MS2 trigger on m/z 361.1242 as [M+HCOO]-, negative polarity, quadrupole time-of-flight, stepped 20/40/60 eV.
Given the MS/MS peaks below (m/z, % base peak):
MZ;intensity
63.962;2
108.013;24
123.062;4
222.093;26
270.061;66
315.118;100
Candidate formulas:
C8H21ClN6O5 (-0.6 ppm), C14H21FN2O3S (+1.0 ppm), C25H16 (+2.5 ppm), C16H22ClFO3 (+5.8 ppm), C13H24Cl2F2N2 (-7.8 ppm); 52 CHNOPSFCl formulas within 10 ppm
Which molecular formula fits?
C14H21FN2O3S
Can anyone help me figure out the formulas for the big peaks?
315.118 C14H20FN2O3S-; 270.061 C12H13FNO3S-; 108.013 C2H6NO2S-
Unsaturation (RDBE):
5
Can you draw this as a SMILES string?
C(Cc1ccc(F)c(C)c1)NC(=O)CCS(=O)(=O)N(C)C
